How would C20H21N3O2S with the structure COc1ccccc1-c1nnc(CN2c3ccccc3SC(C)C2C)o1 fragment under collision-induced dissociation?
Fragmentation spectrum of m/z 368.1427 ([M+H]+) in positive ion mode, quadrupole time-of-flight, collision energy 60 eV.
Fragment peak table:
+++, > 30 %: 136.0220
++, 5–30 %: 109.0109; 138.0230; 144.0811
+, ≤ 5 %: 124.0218; 149.0295; 150.0372; 158.0970; 162.0377; 163.0448; 164.0528; 192.0843
CCS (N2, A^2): 183.8
